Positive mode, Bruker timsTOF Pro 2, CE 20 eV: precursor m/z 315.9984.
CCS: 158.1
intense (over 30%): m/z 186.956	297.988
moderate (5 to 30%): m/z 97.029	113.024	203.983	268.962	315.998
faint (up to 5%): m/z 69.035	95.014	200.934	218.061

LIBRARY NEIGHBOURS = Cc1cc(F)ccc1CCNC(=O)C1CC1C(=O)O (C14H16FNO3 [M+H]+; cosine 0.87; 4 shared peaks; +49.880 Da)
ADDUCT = [M+H]+
FORMULA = C12H11BrFNO3
FRAGMENTS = 297.988 C12H10BrFNO2+; 268.962 C11H7BrFO2+; 218.061 C12H9FNO2+; 203.983 C7H8BrFN+; 186.956 C7H5BrF+; 113.024 C5H5O3+; 97.029 C5H5O2+
SMILES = O=C(O)C1(C(=O)NCc2cc(F)ccc2Br)CC1
